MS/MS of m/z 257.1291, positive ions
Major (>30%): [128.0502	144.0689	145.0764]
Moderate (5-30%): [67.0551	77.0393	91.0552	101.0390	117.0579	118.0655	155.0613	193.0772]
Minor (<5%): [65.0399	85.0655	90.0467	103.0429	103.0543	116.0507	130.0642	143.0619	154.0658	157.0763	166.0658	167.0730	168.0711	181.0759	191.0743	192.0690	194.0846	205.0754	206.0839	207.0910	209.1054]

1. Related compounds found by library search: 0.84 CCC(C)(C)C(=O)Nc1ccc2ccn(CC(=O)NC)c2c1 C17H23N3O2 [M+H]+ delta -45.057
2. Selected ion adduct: [M+H]+
3. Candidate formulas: C7H18ClFN6O (+1.4 ppm), C15H16N2O2 (+2.5 ppm), C7H20N4O4S (+5.1 ppm), C10H17ClN6 (+5.9 ppm); 18 CHNOPSFCl formulas within 10 ppm
4. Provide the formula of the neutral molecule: C15H16N2O2
5. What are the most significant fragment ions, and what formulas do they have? 145.0764 C9H9N2+, 144.0689 C9H8N2+, 128.0502 C9H6N+
6. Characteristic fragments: 77.0393 = phenyl
7. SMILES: O=C(Nc1cccc2cccnc12)C1CCOCC1
8. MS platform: Bruker timsTOF Pro 2
9. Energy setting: 60 eV
10. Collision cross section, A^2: 158.6
